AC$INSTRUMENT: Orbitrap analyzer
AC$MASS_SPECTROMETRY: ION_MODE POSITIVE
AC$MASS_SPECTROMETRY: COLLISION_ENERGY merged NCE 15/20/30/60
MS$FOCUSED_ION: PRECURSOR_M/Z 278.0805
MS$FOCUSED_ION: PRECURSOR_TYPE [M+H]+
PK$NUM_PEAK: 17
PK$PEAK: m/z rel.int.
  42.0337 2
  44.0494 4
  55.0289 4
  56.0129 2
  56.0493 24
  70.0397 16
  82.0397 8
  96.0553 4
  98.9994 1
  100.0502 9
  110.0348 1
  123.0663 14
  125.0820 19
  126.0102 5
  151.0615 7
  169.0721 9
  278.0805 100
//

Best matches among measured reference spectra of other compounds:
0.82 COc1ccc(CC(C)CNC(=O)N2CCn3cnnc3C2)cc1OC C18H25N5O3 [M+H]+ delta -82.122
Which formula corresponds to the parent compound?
C12H12ClN5O
Key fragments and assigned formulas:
125.0820 C5H9N4+; 70.0397 C2H4N3+; 56.0493 C3H6N+
Proposed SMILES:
Clc1ccccc1NC(=O)N1CCn2cnnc2C1
